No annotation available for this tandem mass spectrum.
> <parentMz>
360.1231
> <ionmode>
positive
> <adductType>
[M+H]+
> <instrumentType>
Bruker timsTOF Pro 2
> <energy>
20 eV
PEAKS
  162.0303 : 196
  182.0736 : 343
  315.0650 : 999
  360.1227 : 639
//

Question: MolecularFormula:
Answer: C17H18ClN5O2
Question: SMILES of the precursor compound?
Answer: CN(C)CC(NC(=O)c1ccc2n[nH]c(=O)n2c1)c1ccc(Cl)cc1
